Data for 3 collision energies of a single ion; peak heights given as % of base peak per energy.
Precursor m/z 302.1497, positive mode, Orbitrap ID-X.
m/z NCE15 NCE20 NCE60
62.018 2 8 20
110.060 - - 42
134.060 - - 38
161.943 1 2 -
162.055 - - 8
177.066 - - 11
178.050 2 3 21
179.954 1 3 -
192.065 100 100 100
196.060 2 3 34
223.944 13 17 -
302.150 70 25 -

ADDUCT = [M+H]+
FRAGMENTS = 192.065 C10H10NO3+, 178.050 C9H8NO3+, 177.066 C9H9N2O2+, 134.060 C8H8NO+, 110.060 C6H8NO+
FORMULA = C16H19N3O3
SMILES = c1(OC)cc(=O)n2c(c1C(=O)NCCn1cccc1)CCC2
